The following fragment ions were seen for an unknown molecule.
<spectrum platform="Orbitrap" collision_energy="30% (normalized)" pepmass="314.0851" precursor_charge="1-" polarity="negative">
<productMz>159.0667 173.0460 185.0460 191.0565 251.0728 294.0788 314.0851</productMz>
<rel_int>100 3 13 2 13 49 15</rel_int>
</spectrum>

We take [M-H]-, so the intact neutral weighs 314.0851 + 1.0073 = 315.0924 Da.
Note: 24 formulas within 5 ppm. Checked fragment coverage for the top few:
C18H10FN5 +1.1 ppm, 90%
C11H18N5O2PS +1.6 ppm, 73%
C12H17F4NO2S +2.4 ppm, 73%
C15H11F2N5O -2.5 ppm, 99%
C7H13ClF3N9 -3.4 ppm, 93%
Note: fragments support C15H11F2N5O best. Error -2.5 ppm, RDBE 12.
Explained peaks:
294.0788 C15H9FN5O-, loss of hydrogen fluoride (FH)
185.0460 C9H5N4O-, loss of C6H5F2N
159.0667 C8H7N4-, loss of C7H3F2NO
Annotation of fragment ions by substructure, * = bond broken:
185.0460 *C(=O)Cc1nc(-c2ccccn2)n[nH]1
159.0667 *Cc1nc(-c2ccccn2)n[nH]1
What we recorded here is N-(2,5-DIFLUOROPHENYL)-2-[3-(PYRIDIN-2-YL)-1H-1,2,4-TRIAZOL-5-YL]ACETAMIDE, with formula C15H11F2N5O and SMILES O=C(Cc1nc(-c2ccccn2)n[nH]1)Nc1cc(F)ccc1F.
